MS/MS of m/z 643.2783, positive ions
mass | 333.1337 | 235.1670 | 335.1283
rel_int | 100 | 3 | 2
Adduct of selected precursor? [2M+Na]+
Uncharged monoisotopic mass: 310.1430
Deduce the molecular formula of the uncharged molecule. C17H18N4O2
Instrument: Bruker timsTOF Pro 2
Energy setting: 20 eV
